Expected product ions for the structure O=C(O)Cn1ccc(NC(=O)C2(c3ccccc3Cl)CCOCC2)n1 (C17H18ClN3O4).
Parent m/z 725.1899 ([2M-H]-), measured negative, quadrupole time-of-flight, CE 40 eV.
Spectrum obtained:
LARGE: 362.091 [C17H17ClN3O4-]
MEDIUM: 238.064 [C12H13ClNO2-]
SMALL: 318.102 [C16H17ClN3O2-]; 195.057
